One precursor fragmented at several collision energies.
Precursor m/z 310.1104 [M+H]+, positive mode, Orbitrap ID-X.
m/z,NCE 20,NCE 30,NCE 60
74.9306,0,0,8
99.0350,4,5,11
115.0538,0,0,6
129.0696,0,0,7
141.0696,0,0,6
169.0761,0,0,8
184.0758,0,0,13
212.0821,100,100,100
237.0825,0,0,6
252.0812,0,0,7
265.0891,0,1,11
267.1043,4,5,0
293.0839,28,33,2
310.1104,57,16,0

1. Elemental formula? C16H12FN5O
2. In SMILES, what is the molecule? CC1(c2ncncc2F)NC(=O)c2cc(-c3cn[nH]c3)ccc21
